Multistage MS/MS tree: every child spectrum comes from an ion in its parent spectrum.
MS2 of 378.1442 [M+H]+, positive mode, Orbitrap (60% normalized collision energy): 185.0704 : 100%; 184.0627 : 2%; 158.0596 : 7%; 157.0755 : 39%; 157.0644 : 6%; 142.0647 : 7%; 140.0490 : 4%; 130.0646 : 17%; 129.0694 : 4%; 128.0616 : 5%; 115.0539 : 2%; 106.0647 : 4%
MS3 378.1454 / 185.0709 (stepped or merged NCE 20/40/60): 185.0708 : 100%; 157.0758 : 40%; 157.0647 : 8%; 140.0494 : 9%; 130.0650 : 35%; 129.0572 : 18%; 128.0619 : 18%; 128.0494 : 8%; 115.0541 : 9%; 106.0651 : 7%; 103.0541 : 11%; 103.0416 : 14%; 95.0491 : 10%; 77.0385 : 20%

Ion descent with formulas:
C21H20N3O4+, minus C10H11NO3 gives C11H9N2O+
Identify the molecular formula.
C21H19N3O4
Top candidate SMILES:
O=C(Cn1nc(-c2ccccc2)ccc1=O)NC(Cc1ccccc1)C(=O)O
